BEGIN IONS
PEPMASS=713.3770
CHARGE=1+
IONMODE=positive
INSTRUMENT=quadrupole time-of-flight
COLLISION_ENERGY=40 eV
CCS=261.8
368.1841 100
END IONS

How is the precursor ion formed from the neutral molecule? [2M+Na]+. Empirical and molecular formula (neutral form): C20H27NO4.
